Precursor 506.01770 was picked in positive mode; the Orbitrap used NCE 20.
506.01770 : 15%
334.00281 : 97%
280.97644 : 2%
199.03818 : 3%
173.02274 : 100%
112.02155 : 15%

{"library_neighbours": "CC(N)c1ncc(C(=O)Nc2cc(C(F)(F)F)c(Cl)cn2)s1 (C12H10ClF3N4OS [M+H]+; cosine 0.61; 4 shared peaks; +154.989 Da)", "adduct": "[M+H]+", "candidate_formulas": "C18H10F3NO13 (0.0 ppm), C17H12Cl2F3N7O2S (+0.4 ppm), C24H10F2N3O4PS (+1.3 ppm), C22H9Cl2N7O4 (+2.2 ppm); 264 CHNOPSFCl formulas within 5 ppm", "formula": "C17H12Cl2F3N7O2S", "fragments": "173.02274 C5H6ClN4O+; 112.02155 C5H6NS+", "smiles": "CC(NC(=O)c1ncnc(N)c1Cl)c1ncc(C(=O)Nc2cc(C(F)(F)F)c(Cl)cn2)s1"}
